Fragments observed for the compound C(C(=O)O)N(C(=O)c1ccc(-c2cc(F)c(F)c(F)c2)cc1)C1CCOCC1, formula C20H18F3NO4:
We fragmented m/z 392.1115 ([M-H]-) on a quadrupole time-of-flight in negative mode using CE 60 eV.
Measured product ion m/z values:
|peak_mz|rel. int.|
|:---|:---|
|111.005|3|
|167.031|3|
|187.036|15|
|207.043|100|
|221.062|2|
|234.054|3|
|241.034|11|
|261.042|6|
|262.049|4|
|318.110|5|
